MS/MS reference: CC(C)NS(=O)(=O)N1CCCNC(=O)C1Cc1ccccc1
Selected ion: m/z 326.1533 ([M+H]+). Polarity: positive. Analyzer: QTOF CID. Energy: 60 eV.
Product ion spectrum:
m/z, relative abundance, annotation
77.039, 6, C6H5+
79.055, 7, C6H7+
91.055, 6, C7H7+
103.055, 8, C8H7+
105.070, 100, C8H9+
115.055, 2, C9H7+
117.058, 4, C8H7N+
117.070, 2, C9H9+
118.065, 2, C8H8N+
119.073, 3, C8H9N+
130.066, 6, C9H8N+
132.081, 5, C9H10N+
134.097, 7, C9H12N+
160.113, 3, C11H14N+
CCS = 171.6
